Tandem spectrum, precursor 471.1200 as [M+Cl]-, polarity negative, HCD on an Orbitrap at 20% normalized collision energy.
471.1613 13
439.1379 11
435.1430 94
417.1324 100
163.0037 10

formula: C25H24O7
np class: Shikimates and Phenylpropanoids > Isoflavonoids > Coumaronochromones
smiles: CC(C)=CCc1c2c(c(O)c3c1OC1Oc4cc(O)ccc4C1(O)C3=O)C=CC(C)(C)O2
name: Erysenegalensein J
reported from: Erythrina senegalensis
